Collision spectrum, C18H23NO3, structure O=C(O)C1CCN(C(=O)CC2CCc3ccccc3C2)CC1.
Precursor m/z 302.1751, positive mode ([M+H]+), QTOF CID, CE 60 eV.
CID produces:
mz,intensity
77.040,3
82.066,2
84.081,15
91.055,48
94.066,6
103.055,3
105.070,6
112.076,10
115.055,15
116.062,11
117.070,11
127.055,19
128.062,59
129.070,100
131.086,13
145.101,2
Ion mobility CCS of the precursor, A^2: 171.9
